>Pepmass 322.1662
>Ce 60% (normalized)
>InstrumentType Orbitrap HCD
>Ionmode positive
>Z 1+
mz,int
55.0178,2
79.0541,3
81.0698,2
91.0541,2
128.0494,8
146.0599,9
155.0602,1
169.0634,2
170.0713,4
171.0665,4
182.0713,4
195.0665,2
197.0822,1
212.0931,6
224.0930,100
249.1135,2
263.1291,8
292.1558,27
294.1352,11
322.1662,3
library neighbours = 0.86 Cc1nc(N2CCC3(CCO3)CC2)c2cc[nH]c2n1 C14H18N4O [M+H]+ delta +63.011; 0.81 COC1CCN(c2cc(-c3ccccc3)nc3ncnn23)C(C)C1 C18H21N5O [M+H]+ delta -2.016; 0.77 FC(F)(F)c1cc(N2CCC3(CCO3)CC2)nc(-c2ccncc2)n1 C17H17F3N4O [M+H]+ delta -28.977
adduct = [M+H]+
formula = C18H19N5O
precursor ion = C18H20N5O+
smiles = c1ccc(-c2cc(N3CCC4(CCO4)CC3)n3ncnc3n2)cc1
